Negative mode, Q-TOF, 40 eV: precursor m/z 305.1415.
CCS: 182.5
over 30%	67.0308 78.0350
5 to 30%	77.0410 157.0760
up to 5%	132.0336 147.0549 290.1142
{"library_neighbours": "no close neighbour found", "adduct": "[M-H]-", "neutral_mass": "306.1481", "candidate_formulas": "C18H18N4O (+2.3 ppm), C8H19FN10S (-3.6 ppm), C10H22F4N4S (-4.4 ppm), C12H20F2N4O3 (-5.1 ppm), C9H21F3N4O4 (-8.9 ppm); 28 CHNOPSFCl formulas within 10 ppm", "formula": "C18H18N4O", "fragments": "290.1142 C17H14N4O-, 157.0760 C10H9N2-, 132.0336 C7H4N2O-, 78.0350 C5H4N-, 77.0410 C6H5-, 67.0308 C3H3N2-", "rdbe": "12", "smiles": "c1(C(C)NC(=O)c2ccc(Cn3cccn3)cc2)ccncc1", "name": "4-[(1H-pyrazol-1-yl)methyl]-N-[1-(pyridin-4-yl)ethyl]benzamide"}
